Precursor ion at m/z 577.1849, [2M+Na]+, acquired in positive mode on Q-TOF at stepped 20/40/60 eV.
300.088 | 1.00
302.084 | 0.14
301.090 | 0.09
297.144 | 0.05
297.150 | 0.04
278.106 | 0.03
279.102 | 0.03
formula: C11H19NO5S
fragments: 300.088 C11H19NNaO5S+
rdbe: 3
